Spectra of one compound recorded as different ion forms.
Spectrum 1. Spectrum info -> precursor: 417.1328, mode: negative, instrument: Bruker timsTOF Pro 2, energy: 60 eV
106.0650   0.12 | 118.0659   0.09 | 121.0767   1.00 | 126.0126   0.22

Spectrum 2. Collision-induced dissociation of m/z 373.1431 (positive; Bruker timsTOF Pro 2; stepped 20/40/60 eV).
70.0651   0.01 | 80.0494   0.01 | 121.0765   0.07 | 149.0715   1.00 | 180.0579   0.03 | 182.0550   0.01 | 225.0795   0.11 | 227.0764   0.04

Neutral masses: 372.1346 from 417.1328 as [M+HCOO]-, 372.1358 from 373.1431 as [M+H]+.
Formula: C19H21ClN4O2
Fragments: from the [M+H]+ precursor, 225.0795 C11H14ClN2O+, 180.0579 C10H11ClN+, 149.0715 C8H9N2O+, 121.0765 C7H9N2+
Smiles: Cc1ccc(NC(=O)NC2CCCN(c3ccccc3Cl)C2=O)c(C)n1
